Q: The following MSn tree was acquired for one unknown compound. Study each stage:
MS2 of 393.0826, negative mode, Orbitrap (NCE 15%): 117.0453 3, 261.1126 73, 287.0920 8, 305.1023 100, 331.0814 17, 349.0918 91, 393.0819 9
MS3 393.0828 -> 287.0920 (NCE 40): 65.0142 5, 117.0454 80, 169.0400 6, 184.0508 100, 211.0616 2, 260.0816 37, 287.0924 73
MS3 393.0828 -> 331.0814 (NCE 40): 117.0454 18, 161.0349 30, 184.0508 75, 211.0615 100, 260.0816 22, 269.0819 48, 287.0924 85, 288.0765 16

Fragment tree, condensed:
C19H13N4O6- -(C2H2O5)-> C17H11N4O-
adduct	[M-H]-
formula	C19H14N4O6
smiles	O=C(O)c1cc(Nc2ccccc2C(=O)O)nc(Nc2ccccc2C(=O)O)n1
